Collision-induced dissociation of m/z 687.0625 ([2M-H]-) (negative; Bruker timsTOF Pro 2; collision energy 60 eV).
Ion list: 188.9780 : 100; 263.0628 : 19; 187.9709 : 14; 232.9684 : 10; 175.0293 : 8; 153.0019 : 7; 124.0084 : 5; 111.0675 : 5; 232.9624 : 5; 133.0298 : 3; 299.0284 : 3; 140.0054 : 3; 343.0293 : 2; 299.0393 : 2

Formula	C12H13ClN4O4S
Fragments	232.9684 C8H6ClO4S-; 188.9780 C7H6ClO2S-; 175.0293 C4H7N4O2S-; 133.0298 C8H5O2-; 111.0675 C4H7N4-
Smiles	Cc1c(Cl)cc(S(=O)(=O)Nc2nnn(C)c2C)cc1C(=O)O
